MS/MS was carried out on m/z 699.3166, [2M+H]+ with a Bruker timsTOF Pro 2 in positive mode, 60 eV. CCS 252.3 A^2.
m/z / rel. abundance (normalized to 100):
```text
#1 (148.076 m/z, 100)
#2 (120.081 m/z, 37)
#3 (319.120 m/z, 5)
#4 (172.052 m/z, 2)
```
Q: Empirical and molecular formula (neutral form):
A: C19H19N5O2
Q: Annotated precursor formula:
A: C38H39N10O4+
Q: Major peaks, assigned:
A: 319.120 C18H15N4O2+; 148.076 C9H10NO+; 120.081 C8H10N+
Q: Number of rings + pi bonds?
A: 13
Q: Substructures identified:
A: amide, benzene ring
Q: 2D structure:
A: CNC(=O)c1ccc(CN(C)C(=O)c2cnn(-c3ccccc3)n2)cc1
Q: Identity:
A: N-methyl-N-{[4-(methylcarbamoyl)phenyl]methyl}-2-phenyl-2H-1,2,3-triazole-4-carboxamide
